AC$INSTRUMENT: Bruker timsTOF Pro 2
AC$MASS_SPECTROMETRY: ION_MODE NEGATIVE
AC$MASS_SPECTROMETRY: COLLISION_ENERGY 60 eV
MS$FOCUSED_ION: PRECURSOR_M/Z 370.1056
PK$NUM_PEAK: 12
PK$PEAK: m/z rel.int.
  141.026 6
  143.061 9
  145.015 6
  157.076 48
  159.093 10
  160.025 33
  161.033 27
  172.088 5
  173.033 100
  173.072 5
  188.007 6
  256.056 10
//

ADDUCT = [M-H]-
NEUTRAL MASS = 371.1127
FORMULA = C13H20F3N3O4S
SMILES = c1(S(=O)(=O)NCCO)cnc(NCC(C)(C)CO)c(C(F)(F)F)c1
